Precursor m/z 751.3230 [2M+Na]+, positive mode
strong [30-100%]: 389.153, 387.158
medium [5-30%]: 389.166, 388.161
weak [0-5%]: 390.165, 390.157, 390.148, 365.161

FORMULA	C18H25ClN4O2
RDBE	8
INSTRUMENT	Bruker timsTOF Pro 2
COLLISION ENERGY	20/40/60 eV combined
CCS	279.6
